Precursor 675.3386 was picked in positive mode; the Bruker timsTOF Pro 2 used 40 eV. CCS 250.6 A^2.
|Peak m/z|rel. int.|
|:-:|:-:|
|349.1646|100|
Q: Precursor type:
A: [2M+Na]+
Q: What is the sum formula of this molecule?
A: C18H22N4O2
Q: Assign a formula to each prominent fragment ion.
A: 349.1646 C18H22N4NaO2+
